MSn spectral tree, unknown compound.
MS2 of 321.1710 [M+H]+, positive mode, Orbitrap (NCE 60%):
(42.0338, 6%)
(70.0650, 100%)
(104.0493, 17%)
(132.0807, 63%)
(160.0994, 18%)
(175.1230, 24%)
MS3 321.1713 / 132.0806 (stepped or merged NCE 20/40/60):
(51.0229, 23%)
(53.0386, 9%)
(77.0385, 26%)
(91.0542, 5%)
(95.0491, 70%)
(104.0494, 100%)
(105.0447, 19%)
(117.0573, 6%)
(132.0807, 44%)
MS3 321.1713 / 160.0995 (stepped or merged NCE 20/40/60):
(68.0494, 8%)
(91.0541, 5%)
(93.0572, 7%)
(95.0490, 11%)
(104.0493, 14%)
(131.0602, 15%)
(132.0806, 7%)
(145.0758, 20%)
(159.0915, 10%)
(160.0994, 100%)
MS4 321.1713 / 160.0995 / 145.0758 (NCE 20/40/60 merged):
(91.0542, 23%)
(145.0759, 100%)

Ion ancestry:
C19H21N4O+, minus C10H11N3O gives C9H10N+
C19H21N4O+, minus C9H9N2O gives C10H12N2+, minus CH3 gives C9H9N2+
Which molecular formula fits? C19H20N4O. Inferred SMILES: c1ccc(-c2nnc(CN3CCN(c4ccccc4)CC3)o2)cc1.
